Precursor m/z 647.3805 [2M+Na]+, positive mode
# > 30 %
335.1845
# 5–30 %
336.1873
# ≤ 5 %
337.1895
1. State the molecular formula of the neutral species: C18H24N4O
2. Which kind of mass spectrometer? Bruker timsTOF Pro 2
3. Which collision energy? 20 eV
4. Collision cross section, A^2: 248.2
